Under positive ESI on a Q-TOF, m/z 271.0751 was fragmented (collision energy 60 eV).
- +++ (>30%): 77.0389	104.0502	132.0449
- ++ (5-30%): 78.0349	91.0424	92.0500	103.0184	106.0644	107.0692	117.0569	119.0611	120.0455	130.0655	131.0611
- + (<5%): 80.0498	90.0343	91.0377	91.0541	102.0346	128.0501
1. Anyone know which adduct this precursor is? [M+H]+
2. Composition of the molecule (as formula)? C11H14N2O4S
3. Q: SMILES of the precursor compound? CONC(=O)c1ccc(N2CCCS2(=O)=O)cc1
4. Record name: 4-(1,1-dioxo-1lambda6,2-thiazolidin-2-yl)-N-methoxybenzamide
